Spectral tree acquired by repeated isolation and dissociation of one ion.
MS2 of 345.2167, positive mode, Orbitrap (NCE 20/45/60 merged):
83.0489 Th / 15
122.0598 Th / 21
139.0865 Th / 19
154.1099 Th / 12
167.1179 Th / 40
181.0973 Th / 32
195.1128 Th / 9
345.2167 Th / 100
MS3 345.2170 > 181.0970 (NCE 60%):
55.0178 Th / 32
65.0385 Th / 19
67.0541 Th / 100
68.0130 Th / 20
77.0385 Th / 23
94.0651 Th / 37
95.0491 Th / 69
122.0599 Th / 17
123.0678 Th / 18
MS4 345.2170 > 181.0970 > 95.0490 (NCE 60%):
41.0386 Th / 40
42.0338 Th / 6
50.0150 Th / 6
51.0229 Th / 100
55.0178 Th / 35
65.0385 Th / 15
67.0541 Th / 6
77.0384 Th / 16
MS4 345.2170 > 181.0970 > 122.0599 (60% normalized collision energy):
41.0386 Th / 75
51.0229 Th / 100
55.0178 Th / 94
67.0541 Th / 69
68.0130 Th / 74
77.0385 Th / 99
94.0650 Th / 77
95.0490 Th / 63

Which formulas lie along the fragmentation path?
C20H29N2O3+ -(C11H16O)-> C9H13N2O2+ -(C3H6N2O)-> C6H7O+
C20H29N2O3+ -(C11H16O)-> C9H13N2O2+ -(C2H5NO)-> C7H8NO+
What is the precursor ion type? [M+H]+
Formula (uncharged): C20H28N2O3
Putative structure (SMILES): Cc1ccc(C(C)C)c(OCC(=O)NN=C2CC(=O)CC(C)(C)C2)c1
Which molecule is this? N'-[(1Z)-3,3-dimethyl-5-oxocyclohexylidene]-2-[5-methyl-2-(propan-2-yl)phenoxy]acetohydrazide
